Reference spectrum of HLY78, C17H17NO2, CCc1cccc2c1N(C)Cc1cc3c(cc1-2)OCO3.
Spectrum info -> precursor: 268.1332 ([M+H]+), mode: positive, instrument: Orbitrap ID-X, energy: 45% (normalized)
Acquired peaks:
[157.0887,4.1], [181.0888,23.8] C13H11N+, [182.0966,14.3] C13H12N+, [195.0808,3.8] C14H11O+, [195.1044,4.8] C14H13N+, [208.0761,4.4] C14H10NO+, [209.0838,57.7] C14H11NO+, [210.0917,30.2] C14H12NO+, [210.1280,45.8] C15H16N+, [223.0996,14.6] C15H13NO+, [224.0710,18.5] C14H10NO2+, [225.0788,5.0] C14H11NO2+, [238.0872,12.4] C15H12NO2+, [238.1230,50.7] C16H16NO+, [239.0945,100.0] C15H13NO2+, [240.1022,15.3] C15H14NO2+, [252.1023,95.9] C16H14NO2+, [253.1098,21.3] C16H15NO2+, [268.1325,7.5] C17H18NO2+
